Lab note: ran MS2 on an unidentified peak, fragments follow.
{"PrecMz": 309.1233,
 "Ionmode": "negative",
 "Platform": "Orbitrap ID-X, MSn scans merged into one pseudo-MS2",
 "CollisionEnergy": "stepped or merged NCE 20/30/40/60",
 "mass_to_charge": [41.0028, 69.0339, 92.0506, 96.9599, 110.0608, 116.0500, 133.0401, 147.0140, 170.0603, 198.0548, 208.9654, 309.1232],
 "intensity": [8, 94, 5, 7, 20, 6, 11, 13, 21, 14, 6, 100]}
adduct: [M-H]-
neutral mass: 310.1317
precursor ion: C18H17N2O3-
fragments: 198.0548 C12H8NO2-, 170.0603 C11H8NO-, 133.0401 C7H5N2O-, 110.0608 C6H8NO-, 69.0339 C4H5O-
formula: C18H18N2O3
rdbe: 11
groups: amide, benzene ring, furan
smiles: Cc1noc(C)c1CC(=O)NCc1ccc(-c2ccoc2)cc1
